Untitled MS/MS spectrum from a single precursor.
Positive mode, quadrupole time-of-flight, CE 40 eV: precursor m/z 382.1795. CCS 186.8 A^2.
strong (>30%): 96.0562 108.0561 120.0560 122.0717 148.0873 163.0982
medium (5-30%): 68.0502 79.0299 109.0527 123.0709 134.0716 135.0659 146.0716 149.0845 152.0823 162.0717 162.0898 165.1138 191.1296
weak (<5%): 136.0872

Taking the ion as [M+H]+, the neutral mass is 382.1795 - 1.0073 = 381.1722 Da.
formula_candidates=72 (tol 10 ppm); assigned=C19H20FN7O; error=+2.3 ppm; rdbe=13
MS2 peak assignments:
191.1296 C10H15N4+, loss of C9H6FN3O
163.0982 C8H11N4+, loss of C11H10FN3O
148.0873 C8H10N3+, loss of C11H11FN4O
122.0717 C6H8N3+, loss of C13H13FN4O
120.0560 C6H6N3+, loss of C13H15FN4O
108.0561 C5H6N3+, loss of C14H15FN4O
96.0562 C4H6N3+, loss of C15H15FN4O
Here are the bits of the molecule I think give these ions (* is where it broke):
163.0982 *N1CCN(c2ncccn2)CC1
148.0873 *CCN(CC*)c1ncccn1
96.0562 *c1cn(C(*)C)nn1
The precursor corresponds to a C19H20FN7O species with structure CC(C(=O)N1CCN(c2ncccn2)CC1)n1cc(-c2ccccc2F)nn1.
